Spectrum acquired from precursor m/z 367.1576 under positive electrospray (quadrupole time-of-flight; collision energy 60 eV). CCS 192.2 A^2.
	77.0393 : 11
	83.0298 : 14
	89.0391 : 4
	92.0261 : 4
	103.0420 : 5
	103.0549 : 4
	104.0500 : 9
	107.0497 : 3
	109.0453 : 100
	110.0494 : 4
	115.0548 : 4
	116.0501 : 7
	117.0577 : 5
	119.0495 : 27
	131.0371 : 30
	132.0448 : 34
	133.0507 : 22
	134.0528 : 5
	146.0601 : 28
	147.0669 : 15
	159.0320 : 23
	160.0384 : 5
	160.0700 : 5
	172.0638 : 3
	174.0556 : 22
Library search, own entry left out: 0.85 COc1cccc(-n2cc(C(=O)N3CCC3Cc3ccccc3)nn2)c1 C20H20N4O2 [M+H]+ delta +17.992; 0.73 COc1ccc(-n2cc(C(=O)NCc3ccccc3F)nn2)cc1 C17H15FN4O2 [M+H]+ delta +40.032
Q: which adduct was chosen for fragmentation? [M+H]+
What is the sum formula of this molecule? C20H19FN4O2
Ring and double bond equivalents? 13
Annotated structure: COc1cccc(-n2cc(C(=O)N3CC(C)(c4ccccc4F)C3)nn2)c1
